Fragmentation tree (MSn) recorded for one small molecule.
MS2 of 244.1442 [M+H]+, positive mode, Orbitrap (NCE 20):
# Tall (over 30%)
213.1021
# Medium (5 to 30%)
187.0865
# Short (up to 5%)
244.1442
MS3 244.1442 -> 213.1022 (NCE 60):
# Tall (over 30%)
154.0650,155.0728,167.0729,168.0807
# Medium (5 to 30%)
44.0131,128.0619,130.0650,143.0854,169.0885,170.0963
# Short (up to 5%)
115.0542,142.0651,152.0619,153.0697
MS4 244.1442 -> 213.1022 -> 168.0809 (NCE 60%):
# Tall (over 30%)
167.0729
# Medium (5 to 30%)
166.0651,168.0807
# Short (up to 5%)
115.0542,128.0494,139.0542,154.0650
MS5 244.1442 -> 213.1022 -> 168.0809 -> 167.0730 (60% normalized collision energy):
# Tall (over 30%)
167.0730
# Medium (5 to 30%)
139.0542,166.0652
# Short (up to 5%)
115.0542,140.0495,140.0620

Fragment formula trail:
C14H18N3O+ -(CH5N)-> C13H13N2O+ -(CH3NO)-> C12H10N+ -(H)-> C12H9N+
Formula: C14H17N3O
Class: Organoheterocyclic compounds > Indoles and derivatives > Carbazoles
Name: Frovatriptan
Smiles: CNC1CCc2[nH]c3ccc(C(N)=O)cc3c2C1
